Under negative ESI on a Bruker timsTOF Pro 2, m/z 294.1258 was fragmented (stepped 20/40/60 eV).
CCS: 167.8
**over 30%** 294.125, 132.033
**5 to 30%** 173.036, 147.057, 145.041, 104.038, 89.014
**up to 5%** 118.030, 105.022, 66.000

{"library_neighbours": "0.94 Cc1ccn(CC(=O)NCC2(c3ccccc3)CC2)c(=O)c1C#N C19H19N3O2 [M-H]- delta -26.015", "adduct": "[M-H]-", "formula": "C17H17N3O2", "smiles": "Cc1cccc(CNC(=O)Cn2ccc(C)c(C#N)c2=O)c1"}
